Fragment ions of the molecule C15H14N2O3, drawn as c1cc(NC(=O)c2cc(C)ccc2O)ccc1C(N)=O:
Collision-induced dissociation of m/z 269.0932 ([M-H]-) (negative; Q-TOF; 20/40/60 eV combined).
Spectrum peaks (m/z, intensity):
dominant, >30% | 92.0512, 135.0568, 269.0935
intermediate, 5-30% | 117.0460
minor, <5% | 107.0513
Collision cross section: 164.0
